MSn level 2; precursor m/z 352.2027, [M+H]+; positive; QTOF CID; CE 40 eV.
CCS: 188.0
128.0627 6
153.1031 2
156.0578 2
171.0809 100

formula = C21H25N3O2
precursor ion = C21H26N3O2+
groups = methoxy, secondary amine, benzene ring, imidazole
smiles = COc1ccc2cc(CNCC3CCOC3c3nccn3C)ccc2c1
